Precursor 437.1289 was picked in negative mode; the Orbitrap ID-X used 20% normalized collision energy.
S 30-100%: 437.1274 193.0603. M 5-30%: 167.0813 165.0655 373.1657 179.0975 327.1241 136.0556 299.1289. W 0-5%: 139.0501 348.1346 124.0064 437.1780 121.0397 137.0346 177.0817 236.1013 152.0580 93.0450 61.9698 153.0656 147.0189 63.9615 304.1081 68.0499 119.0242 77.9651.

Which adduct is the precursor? [M-H]-
Elemental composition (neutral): C19H23FN4O5S
Parent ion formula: C19H22FN4O5S-
Fragment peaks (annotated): 193.0603 C9H9N2O3-, 167.0813 C8H11N2O2-, 165.0655 C8H9N2O2-
What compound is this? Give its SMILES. CCOC(=O)C1=CN(CC(=O)N2CCN(c3ccc(F)cc3)CC2)S(=O)(=O)N=C1C
